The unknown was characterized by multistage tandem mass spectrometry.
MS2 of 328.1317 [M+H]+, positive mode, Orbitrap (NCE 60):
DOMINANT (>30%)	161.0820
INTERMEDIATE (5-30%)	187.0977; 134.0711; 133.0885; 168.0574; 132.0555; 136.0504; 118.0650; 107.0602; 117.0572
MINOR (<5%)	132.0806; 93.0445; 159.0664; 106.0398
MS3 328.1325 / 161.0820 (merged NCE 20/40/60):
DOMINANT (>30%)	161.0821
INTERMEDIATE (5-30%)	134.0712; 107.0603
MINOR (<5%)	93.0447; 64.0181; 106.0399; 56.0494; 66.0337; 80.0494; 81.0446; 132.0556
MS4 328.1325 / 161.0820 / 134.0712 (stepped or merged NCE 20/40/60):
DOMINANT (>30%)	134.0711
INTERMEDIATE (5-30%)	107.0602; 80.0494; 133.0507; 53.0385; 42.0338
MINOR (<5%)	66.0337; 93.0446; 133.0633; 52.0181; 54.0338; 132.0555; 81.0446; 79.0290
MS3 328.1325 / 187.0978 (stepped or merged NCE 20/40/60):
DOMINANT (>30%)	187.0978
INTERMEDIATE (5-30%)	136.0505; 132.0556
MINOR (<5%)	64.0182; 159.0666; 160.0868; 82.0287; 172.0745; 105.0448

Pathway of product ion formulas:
C17H19ClN5+, minus C9H10ClN gives C8H9N4+, minus CHN gives C7H8N3+
C17H19ClN5+, minus C7H8ClN gives C10H11N4+
formula: C17H18ClN5
smiles: Cc1ccc(Cl)cc1N1CCN(c2nccn3nccc23)CC1
